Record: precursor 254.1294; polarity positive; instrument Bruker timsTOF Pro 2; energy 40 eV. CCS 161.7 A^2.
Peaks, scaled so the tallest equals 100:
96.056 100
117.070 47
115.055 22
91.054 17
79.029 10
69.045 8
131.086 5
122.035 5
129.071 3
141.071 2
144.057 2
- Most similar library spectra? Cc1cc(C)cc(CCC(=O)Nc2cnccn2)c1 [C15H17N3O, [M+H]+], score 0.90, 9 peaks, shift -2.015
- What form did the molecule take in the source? [M+H]+
- So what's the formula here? C15H15N3O
- Which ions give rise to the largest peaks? 117.070 C9H9+; 115.055 C9H7+; 96.056 C4H6N3+
- Fingerprint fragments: 91.054 = benzyl/tropylium
- Degree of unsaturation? 10
- Assigned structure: C=CC(CC(=O)Nc1cnccn1)c1ccccc1
